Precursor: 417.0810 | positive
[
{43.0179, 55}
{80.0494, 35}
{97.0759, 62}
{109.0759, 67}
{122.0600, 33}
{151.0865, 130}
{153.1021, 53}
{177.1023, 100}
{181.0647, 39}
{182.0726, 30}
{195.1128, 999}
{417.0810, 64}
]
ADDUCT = [M+H]+
FORMULA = C20H21BrN2O3
FRAGMENTS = 195.1128 C10H15N2O2+, 181.0647 C13H9O+, 177.1023 C10H13N2O+, 153.1021 C8H13N2O+, 151.0865 C8H11N2O+, 109.0759 C6H9N2+, 97.0759 C5H9N2+, 43.0179 C2H3O+
GROUPS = ketone; alcohol; benzene ring; pyrazole; aryl bromide
SMILES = CC(=O)c1c(C)nn(CC(O)COc2ccc3cc(Br)ccc3c2)c1C
INSTRUMENT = Orbitrap ID-X, MSn scans merged into one pseudo-MS2
COLLISION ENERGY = merged NCE 20/30/40/60
